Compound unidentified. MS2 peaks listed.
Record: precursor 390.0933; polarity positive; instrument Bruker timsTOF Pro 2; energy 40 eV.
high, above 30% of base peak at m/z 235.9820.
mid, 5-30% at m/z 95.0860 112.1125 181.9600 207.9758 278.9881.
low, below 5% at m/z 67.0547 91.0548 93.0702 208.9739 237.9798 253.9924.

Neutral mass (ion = [M+H]+): 390.0933 - 1.0073 = 389.0860 Da.
Allowing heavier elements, C17H20BrN5O fits at +2.3 ppm (RDBE 10).
Assigned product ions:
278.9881 C10H8BrN4O+, loss of C7H13N
235.9820 C9H7BrN3+, loss of C8H14N2O
112.1125 C7H14N+, loss of C10H7BrN4O
95.0860 C7H11+, loss of C10H10BrN5O
67.0547 C5H7+, loss of C12H14BrN5O
Matched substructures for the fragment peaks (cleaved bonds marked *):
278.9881 *C(=O)NCc1nc(-c2ccc(Br)cc2)n[nH]1
235.9820 *Cc1nc(-c2ccc(Br)cc2)n[nH]1
112.1125 *N1CC(CC2CC2)C1
95.0860 *CC(C*)CC1CC1
Final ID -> O=C(NCc1nc(-c2ccc(Br)cc2)n[nH]1)N1CC(CC2CC2)C1 | C17H20BrN5O
